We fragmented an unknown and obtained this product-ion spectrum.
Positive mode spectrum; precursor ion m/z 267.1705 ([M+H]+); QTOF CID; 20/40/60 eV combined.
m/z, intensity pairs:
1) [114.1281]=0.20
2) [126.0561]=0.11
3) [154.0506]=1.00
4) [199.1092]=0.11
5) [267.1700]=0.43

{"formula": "C14H22N2O3", "smiles": "CCN(C(=O)CCN1C(=O)CCC1=O)C1CCCC1"}
